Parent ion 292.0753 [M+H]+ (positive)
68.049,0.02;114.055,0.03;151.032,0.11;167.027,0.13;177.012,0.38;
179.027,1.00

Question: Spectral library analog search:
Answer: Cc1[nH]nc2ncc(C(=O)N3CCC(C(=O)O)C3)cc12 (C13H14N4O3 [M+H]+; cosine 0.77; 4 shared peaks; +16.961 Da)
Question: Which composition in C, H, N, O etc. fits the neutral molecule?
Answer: C13H13N3O3S
Question: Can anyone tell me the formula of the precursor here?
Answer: C13H14N3O3S+
Question: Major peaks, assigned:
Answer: 179.027 C8H7N2OS+; 177.012 C8H5N2OS+; 151.032 C7H7N2S+
Question: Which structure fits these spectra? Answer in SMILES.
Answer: Cc1nsc2ncc(C(=O)N3CCC(C(=O)O)C3)cc12
Question: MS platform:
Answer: Orbitrap ID-X
Question: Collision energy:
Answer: NCE 45%
